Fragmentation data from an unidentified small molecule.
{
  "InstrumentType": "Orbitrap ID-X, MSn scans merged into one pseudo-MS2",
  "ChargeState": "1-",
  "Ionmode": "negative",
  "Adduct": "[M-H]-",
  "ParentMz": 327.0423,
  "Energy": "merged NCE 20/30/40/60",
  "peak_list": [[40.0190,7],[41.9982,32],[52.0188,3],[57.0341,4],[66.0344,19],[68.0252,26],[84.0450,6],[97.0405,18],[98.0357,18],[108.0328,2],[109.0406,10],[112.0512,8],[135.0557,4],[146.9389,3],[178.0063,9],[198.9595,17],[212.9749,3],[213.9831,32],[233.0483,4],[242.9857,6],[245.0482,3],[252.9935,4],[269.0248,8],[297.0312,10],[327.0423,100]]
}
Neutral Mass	328.0494
Precursor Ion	C13H13Cl2N4O2-
Fragments	297.0312 C12H11Cl2N4O-; 213.9831 C9H6Cl2NO-; 109.0406 C5H5N2O-; 98.0357 C3H4N3O-; 97.0405 C4H5N2O-; 68.0252 C2H2N3-; 66.0344 C4H4N-; 41.9982 CNO-
Neutral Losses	CH2O (formaldehyde) to 297.0312
Diagnostic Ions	41.9982 = cyanate
Formula	C13H14Cl2N4O2
Rdbe	8
Groups	amide, alcohol, benzene ring, aryl chloride
Smiles	CC(NC(=O)Cn1cc(CO)nn1)c1ccc(Cl)cc1Cl
